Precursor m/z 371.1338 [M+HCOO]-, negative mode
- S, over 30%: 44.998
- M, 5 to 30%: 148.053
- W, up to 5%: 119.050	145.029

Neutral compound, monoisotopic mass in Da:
326.1366
Top-ranked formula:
C16H22O7
Class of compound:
Organooxygen compounds / Carbohydrates and carbohydrate conjugates
What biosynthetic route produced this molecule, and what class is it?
Shikimates and Phenylpropanoids; Phenylpropanoids (C6-C3); Cinnamic acids and derivatives
Substance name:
Eugenyl glucoside
What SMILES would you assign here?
C=CCc1ccc(OC2OC(CO)C(O)C(O)C2O)c(OC)c1
Which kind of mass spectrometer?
Orbitrap ID-X
Energy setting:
60% (normalized)
